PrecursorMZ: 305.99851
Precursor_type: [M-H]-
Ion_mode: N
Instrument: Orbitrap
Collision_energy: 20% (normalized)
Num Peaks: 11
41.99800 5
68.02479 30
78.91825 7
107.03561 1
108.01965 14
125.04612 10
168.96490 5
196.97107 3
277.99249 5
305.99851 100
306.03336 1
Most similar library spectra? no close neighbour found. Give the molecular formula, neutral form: C11H10BrN5O. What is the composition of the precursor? C11H9BrN5O-. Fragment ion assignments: 125.04612 C4H5N4O-, 108.01965 C4H2N3O-, 78.91825 Br-, 68.02479 C2H2N3-, 41.99800 CNO-. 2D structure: Brc1cccc(C=NNC(=O)Cn2cncn2)c1. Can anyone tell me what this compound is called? N'-(3-bromobenzylidene)-2-(1H-1,2,4-triazol-1-yl)acetohydrazide.
